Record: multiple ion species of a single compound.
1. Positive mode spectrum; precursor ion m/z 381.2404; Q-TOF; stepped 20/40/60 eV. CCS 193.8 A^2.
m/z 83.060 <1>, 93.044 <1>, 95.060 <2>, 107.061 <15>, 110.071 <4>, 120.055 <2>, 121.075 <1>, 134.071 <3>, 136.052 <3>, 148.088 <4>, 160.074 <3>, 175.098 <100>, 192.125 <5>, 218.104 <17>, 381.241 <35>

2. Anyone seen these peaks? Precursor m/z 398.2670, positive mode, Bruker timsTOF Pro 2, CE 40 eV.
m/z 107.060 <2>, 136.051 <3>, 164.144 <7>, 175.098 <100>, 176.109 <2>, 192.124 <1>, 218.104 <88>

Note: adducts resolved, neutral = 397.2597 from 381.2404 as [M+H-NH3]+; 397.2597 from 398.2670 as [M+H]+.
Question: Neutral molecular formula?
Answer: C21H31N7O
Question: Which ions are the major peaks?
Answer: from the [M+H-NH3]+ precursor, 218.104 C10H12N5O+; 192.125 C9H14N5+; 175.098 C9H11N4+; 110.071 C5H8N3+
Question: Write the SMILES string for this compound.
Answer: Cn1ccnc1C(NC(=O)NCC1(N)C2CC3CC(C2)CC1C3)c1nccn1C
Question: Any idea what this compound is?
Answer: 1-[(2-aminoadamantan-2-yl)methyl]-3-[bis(1-methyl-1H-imidazol-2-yl)methyl]urea
